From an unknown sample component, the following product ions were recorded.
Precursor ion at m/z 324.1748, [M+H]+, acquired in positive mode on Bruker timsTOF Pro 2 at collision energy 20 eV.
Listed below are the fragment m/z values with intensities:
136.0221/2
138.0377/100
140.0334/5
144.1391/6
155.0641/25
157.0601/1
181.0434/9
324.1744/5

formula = C16H25N3O2S
smiles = CC(C)C1OCCC1CNC(=O)NC(c1nccs1)C1CC1
